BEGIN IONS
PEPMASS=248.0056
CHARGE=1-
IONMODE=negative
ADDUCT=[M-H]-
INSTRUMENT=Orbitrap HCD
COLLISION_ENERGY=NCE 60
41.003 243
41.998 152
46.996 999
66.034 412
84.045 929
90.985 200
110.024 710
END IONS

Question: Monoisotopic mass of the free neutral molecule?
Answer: 249.0129
Question: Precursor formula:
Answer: C8H10NO4S2-
Question: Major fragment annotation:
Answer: 110.024 C5H4NO2-, 84.045 C4H6NO-, 46.996 CH3S-
Question: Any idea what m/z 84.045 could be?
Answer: C4H6NO-
Question: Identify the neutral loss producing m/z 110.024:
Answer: C3H6O2S2
Question: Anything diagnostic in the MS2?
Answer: 41.998 = cyanate
Question: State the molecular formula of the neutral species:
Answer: C8H11NO4S2
Question: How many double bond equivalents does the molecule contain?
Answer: 4
Question: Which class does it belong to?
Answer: Organic acids and derivatives > Carboxylic acids and derivatives > Amino acids, peptides, and analogues
Question: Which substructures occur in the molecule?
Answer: carboxylic acid; amide; thioether
Question: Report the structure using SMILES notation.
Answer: O=C1SCCC1NC(=O)CSCC(=O)O
Question: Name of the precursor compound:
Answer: Erdosteine
